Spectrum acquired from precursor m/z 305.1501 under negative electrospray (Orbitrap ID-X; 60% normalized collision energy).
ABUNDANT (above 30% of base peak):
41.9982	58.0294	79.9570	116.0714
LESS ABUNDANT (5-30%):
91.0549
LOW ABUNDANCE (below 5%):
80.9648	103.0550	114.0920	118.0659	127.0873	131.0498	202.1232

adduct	[M-H]-
candidate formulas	C10H23N6O3P (+1.5 ppm), C16H22N2O4 (-1.9 ppm), C11H22F4N2O3 (+2.4 ppm), C9H19FN8O3 (+3.1 ppm), C9H22N8O2S (-4.1 ppm); 12 CHNOPSFCl formulas within 5 ppm
formula	C16H22N2O4
fragments	131.0498 C9H7O-; 118.0659 C8H8N-; 116.0714 C5H10NO2-; 91.0549 C7H7-; 58.0294 C2H4NO-; 41.9982 CNO-
diagnostic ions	41.9982 = cyanate
class	Carboxylic acids and derivatives / Amino acids, peptides, and analogues
smiles	CC(=O)NC(Cc1ccccc1)C(=O)NC(C(=O)O)C(C)C
name	acetyl-phenylalanylvaline
